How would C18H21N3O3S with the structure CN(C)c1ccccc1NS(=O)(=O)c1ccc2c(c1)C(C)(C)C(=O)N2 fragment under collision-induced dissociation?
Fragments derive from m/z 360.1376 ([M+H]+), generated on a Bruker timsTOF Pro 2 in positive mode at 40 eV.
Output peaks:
ions = [(94.065, 5, "C6H8N+"), (106.065, 5, "C7H8N+"), (107.073, 9, "C7H9N+"), (118.065, 3, "C8H8N+"), (121.076, 50, "C7H9N2+"), (135.092, 5, "C8H11N2+"), (136.100, 100, "C8H12N2+")]
